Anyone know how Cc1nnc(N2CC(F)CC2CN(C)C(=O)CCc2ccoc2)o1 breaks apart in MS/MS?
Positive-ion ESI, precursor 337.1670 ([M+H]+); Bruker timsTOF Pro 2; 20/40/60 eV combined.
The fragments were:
80.0510/5
81.0347/13
83.0252/7
95.0507/12
96.0819/16 C6H10N+
102.0724/9 C5H9FN+
137.0740/6
153.1147/4
156.0939/10 C7H11FN3+
159.0939/63 C7H12FN2O+
173.1208/39 C7H14FN4+
179.0826/100
184.0895/12 C8H11FN3O+
197.1207/21 C9H14FN4+
215.1313/81 C9H16FN4O+
337.1676/89 C16H22FN4O3+
